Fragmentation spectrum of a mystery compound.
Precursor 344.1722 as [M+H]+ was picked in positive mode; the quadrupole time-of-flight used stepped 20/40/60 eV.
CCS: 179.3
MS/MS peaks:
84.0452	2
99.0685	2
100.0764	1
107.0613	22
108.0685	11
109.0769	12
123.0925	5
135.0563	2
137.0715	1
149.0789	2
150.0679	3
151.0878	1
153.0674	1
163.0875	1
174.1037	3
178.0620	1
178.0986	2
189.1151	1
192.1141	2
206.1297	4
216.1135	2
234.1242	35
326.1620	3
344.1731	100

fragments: 234.1242 C12H16N3O2+, 109.0769 C6H9N2+, 107.0613 C6H7N2+
formula: C17H21N5O3
rdbe: 10
groups: amide; morpholine; pyrimidine
smiles: n1oc(C2C(C)OCCN2C(=O)c2cc(C)nc(C)n2)nc1C1CC1
